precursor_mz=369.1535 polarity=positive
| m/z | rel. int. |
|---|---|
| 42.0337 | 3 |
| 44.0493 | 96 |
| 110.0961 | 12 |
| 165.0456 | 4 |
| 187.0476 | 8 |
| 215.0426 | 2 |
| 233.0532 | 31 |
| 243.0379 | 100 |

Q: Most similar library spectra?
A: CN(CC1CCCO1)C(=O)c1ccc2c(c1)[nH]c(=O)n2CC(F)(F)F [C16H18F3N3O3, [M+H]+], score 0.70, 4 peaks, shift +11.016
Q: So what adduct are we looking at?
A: [M+H]+
Q: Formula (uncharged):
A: C17H19F3N4O2
Q: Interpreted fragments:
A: 243.0379 C10H6F3N2O2+; 110.0961 C7H12N+; 44.0493 C2H6N+
Q: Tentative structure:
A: CN1CC=C(CNC(=O)c2ccc3c(c2)[nH]c(=O)n3CC(F)(F)F)CC1
Q: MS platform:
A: Orbitrap ID-X
Q: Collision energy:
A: 60% (normalized)
